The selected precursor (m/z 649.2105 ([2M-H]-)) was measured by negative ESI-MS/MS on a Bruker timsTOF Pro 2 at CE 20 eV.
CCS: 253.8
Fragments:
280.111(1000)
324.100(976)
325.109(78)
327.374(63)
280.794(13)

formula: C16H20ClNO4
smiles: COc1ccc(C(NC(=O)CC2CCCC2)C(=O)O)cc1Cl
name: 2-(3-chloro-4-methoxyphenyl)-2-(2-cyclopentylacetamido)acetic acid
